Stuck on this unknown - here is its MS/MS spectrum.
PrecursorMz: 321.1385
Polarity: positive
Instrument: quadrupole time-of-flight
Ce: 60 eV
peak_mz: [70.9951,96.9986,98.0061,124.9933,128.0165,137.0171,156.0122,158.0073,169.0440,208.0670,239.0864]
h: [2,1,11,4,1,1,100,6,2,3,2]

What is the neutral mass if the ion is [M+H]+? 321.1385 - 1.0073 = 320.1312 Da.
Accurate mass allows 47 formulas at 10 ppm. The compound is C15H20N4O2S (+1.6 ppm, 8 rings plus double bonds).
Fragment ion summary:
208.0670 C10H12N2OS+, loss of C5H9N2O
156.0122 C6H6NO2S+, loss of C9H15N3
98.0061 C4H4NS+, loss of C11H17N3O2
Proposed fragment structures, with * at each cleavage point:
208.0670 *Cc1nc(C(=O)N2CCCC2C*)cs1
156.0122 *C(=O)c1csc(COC)n1
98.0061 *Cc1nc(*)cs1
Correct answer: COCc1nc(C(=O)N2CCCC2Cn2cc(C)cn2)cs1 with formula C15H20N4O2S
